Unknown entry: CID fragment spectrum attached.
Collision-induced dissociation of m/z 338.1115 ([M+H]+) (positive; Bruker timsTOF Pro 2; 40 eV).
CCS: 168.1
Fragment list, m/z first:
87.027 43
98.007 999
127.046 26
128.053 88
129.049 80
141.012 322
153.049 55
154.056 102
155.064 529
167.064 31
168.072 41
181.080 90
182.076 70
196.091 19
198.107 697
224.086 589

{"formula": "C14H19N5OS2", "smiles": "Cc1nc(N2CCN(C(=O)NCc3nccs3)CC2)sc1C", "name": "4-(4,5-dimethyl-1,3-thiazol-2-yl)-N-[(1,3-thiazol-2-yl)methyl]piperazine-1-carboxamide"}
